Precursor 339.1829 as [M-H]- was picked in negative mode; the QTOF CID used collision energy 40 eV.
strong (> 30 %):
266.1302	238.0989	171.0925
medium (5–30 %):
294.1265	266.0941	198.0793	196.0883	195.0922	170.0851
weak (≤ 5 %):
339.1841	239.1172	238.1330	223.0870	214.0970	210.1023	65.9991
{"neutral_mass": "340.1899", "formula": "C19H24N4O2", "groups": "amide; benzene ring; pyrrolidine; imidazole", "smiles": "Cc1cccc(-c2nc(C(=O)N3CCCC3C(=O)N(C)C)c(C)[nH]2)c1"}
